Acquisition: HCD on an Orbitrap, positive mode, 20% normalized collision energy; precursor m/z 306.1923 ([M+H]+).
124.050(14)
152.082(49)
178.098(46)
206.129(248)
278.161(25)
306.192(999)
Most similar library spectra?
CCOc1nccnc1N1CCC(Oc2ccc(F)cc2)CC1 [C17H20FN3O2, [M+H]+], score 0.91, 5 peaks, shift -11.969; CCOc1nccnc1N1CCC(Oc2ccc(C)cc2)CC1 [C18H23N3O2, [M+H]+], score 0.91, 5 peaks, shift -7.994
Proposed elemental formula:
C15H23N5O2
Translate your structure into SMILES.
CCOc1cc(N2CCC(N3CCCNC3=O)CC2)ncn1
